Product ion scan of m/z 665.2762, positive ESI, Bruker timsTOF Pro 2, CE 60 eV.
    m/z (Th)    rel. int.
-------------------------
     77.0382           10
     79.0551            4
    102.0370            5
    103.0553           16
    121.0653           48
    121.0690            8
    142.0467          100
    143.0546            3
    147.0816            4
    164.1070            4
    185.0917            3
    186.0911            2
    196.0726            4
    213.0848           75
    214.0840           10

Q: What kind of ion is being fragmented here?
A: [2M+H]+
Q: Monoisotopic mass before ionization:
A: 332.1336
Q: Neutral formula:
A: C18H18F2N2O2
Q: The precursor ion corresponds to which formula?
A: C36H37F4N4O4+
Q: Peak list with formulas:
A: 164.1070 C10H14NO+; 142.0467 C7H6F2N+; 121.0653 C8H9O+; 77.0382 C6H5+
Q: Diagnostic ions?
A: 77.0382 = phenyl
Q: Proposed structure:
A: O=C1C(NC(CO)c2ccccc2)CCN1c1c(F)cccc1F
